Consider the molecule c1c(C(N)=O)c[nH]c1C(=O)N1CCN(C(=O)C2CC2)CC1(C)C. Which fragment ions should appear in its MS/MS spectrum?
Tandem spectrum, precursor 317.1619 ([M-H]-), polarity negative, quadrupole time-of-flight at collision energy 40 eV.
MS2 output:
66.035,0.11 C4H4N-
85.030,0.25
109.041,0.95 C5H5N2O-
134.036,0.23 C6H4N3O-
138.092,0.37 C8H12NO-
178.062,1.00 C8H8N3O2-
231.126,0.29 C12H15N4O-
249.137,0.27 C12H17N4O2-
CCS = 183.5
